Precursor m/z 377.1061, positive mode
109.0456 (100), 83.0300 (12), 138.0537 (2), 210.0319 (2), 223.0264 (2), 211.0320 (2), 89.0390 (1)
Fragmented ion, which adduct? [M+H]+. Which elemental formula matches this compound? C15H16F4N4OS. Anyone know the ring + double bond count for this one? 8. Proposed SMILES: Fc1ccc(CSc2nnc(N3CCOCC3)n2CC(F)(F)F)cc1. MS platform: Bruker timsTOF Pro 2. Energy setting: 60 eV. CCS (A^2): 176.5.
